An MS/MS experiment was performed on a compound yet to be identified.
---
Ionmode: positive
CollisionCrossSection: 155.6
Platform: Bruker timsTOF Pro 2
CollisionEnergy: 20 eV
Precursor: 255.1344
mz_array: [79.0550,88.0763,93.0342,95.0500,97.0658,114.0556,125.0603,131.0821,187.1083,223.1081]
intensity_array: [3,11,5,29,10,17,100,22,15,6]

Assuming [M+H]+, subtracting the adduct gives 255.1344 - 1.0073 = 254.1271 Da for the neutral.
The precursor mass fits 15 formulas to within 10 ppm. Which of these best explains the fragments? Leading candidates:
C12H18N2O4 +1.8 ppm, 82%
C9H19FN2O5 -2.7 ppm, 15%
C10H20F2N2OS +2.7 ppm, 15%
C7H19ClN6O2 +5.2 ppm, 18%
Taking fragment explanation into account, C12H18N2O4 ranks highest (+1.8 ppm; RDBE 5).
Product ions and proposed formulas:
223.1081 C11H15N2O3+, loss of methanol (CH4O)
187.1083 C8H15N2O3+, loss of C4H4O
131.0821 C5H11N2O2+, loss of C7H8O2
125.0603 C7H9O2+, loss of C5H10N2O2
114.0556 C5H8NO2+, loss of C7H11NO2
97.0658 C6H9O+, loss of C6H10N2O3
95.0500 C6H7O+, loss of C6H12N2O3
93.0342 C6H5O+, loss of C6H14N2O3
88.0763 C4H10NO+, loss of C8H9NO3
Substructure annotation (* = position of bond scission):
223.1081 *CC(NC(=O)N1CCOCC1)c1ccco1
187.1083 *C(COC)NC(=O)N1CCOCC1
131.0821 *NC(=O)N1CCOCC1
125.0603 *C(COC)c1ccco1
Structure: COCC(NC(=O)N1CCOCC1)c1ccco1 (C12H18N2O4).
